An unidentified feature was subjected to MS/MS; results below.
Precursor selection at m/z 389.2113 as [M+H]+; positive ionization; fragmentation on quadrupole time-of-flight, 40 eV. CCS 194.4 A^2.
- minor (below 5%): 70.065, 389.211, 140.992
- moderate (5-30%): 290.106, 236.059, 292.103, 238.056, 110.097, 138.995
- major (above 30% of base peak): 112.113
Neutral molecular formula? C21H29ClN4O
Resolved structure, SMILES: CC1CCN(CC2CCCN(Cc3noc(-c4cccc(Cl)c4)n3)C2)CC1
